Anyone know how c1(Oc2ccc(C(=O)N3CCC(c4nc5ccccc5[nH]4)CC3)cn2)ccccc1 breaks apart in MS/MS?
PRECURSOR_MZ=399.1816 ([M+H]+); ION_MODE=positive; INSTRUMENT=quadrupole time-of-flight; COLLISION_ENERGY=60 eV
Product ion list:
"M/Z","rel_int","Ion"
"77.0395","12","C6H5+"
"95.0135","15",""
"104.0504","22",""
"115.0550","42",""
"122.0243","3","C6H4NO2+"
"130.0658","6","C9H8N+"
"141.0580","5","C10H7N+"
"142.0659","59","C10H8N+"
"169.0524","2",""
"170.0609","100","C11H8NO+"
"198.0556","56","C12H8NO2+"
